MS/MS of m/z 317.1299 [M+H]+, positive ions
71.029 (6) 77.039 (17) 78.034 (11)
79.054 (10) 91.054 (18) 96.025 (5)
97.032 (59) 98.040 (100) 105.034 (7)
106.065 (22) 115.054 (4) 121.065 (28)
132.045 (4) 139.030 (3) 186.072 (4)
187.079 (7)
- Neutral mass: 316.1223
- Which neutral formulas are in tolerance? C17H17FN2O3 (+1.0 ppm), C11H23Cl2FN4O (-2.1 ppm), C17H17F5 (-7.6 ppm); 52 CHNOPSFCl formulas within 10 ppm
- What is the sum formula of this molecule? C17H17FN2O3
- Diagnostic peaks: 91.054 = benzyl/tropylium; 77.039 = phenyl
- Notes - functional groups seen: ester, amide, methoxy, benzene ring, pyridine, aryl fluoride
- Suggested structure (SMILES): COC(=O)C(C)C(NC(=O)c1ccncc1F)c1ccccc1
- Which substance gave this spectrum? methyl 3-[(3-fluoropyridin-4-yl)formamido]-2-methyl-3-phenylpropanoate
- Instrument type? Bruker timsTOF Pro 2
- Collision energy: 60 eV
- Collision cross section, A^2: 179.2
